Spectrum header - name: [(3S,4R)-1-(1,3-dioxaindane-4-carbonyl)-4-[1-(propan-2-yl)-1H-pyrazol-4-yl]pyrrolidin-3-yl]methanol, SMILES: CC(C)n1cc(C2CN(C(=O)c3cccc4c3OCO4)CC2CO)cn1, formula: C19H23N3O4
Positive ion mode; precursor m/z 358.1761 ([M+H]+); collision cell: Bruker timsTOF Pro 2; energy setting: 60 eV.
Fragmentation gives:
65.0390=13[C5H5+] 80.0498=3[C5H6N+] 81.0449=5[C4H5N2+]
93.0334=3[C6H5O+] 106.0656=2[C7H8N+] 107.0610=2[C6H7N2+]
121.0290=13[C7H5O2+] 121.0759=3[C7H9N2+] 133.0764=3[C8H9N2+]
149.0241=100[C8H5O3+]
Collision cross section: 189.6
